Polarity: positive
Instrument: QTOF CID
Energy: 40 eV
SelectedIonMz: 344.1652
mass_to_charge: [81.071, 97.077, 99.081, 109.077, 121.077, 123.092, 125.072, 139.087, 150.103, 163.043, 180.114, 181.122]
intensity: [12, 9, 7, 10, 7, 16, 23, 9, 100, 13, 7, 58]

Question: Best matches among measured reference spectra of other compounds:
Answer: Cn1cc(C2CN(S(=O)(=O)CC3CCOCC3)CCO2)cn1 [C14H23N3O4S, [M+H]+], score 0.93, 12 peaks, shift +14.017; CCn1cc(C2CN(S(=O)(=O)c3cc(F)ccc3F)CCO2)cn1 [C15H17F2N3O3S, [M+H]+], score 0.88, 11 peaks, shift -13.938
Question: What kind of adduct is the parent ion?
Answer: [M+H]+
Question: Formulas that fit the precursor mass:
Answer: C13H28ClFN3O2P (-3.6 ppm), C15H25N3O4S (+3.9 ppm), C16H26NO5P (+8.9 ppm); 49 CHNOPSFCl formulas within 10 ppm
Question: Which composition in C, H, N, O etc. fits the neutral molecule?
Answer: C15H25N3O4S
Question: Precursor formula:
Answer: C15H26N3O4S+
Question: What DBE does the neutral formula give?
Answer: 5
Question: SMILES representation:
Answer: CCn1cc(C2CN(S(=O)(=O)CC3CCOCC3)CCO2)cn1
